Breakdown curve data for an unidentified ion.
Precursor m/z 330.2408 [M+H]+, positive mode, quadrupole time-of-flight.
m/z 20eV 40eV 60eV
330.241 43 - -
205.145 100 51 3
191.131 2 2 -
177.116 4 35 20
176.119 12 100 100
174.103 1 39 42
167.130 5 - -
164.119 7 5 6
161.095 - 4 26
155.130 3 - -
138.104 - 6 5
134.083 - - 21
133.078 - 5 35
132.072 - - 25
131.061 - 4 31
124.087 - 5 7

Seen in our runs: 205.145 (C11H17N4+) tops the low-energy scan, 176.119 (C10H14N3+) tops the high-energy scan.
Fragments	205.145 C11H17N4+; 177.116 C9H13N4+; 176.119 C10H14N3+; 174.103 C10H12N3+; 161.095 C9H11N3+; 134.083 C8H10N2+; 133.078 C8H9N2+; 131.061 C8H7N2+
Formula	C17H27N7
Name	N,N-dimethyl-6-(1-{[4-methyl-5-(propan-2-yl)-4H-1,2,4-triazol-3-yl]methyl}pyrrolidin-2-yl)pyridazin-3-amine
Smiles	CC(C)c1nnc(CN2CCCC2c2ccc(N(C)C)nn2)n1C
